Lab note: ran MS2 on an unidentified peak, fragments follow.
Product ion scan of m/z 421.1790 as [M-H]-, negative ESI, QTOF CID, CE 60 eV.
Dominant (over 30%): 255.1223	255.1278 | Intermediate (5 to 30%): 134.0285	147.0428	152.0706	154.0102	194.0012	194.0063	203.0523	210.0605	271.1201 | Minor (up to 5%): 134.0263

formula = C21H30N2O5S
smiles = COC(=O)C1(NC(=O)CCc2ccc(S(=O)(=O)N3CCCC3)cc2)CCCCC1
name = methyl 1-{3-[4-(pyrrolidine-1-sulfonyl)phenyl]propanamido}cyclohexane-1-carboxylate
